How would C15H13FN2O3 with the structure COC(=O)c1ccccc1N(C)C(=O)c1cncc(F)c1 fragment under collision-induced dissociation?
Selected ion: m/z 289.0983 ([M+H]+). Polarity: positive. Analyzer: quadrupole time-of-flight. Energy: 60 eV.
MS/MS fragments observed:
75.0103 (43, C5HN+), 76.0183 (300, C5H2N+), 77.0386 (31, C6H5+), 91.0544 (24, C7H7+), 96.0246 (999, C5H3FN+), 104.0499 (106, C7H6N+), 116.0498 (21, C8H6N+), 124.0197 (32, C6H3FNO+)
CCS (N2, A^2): 162.1
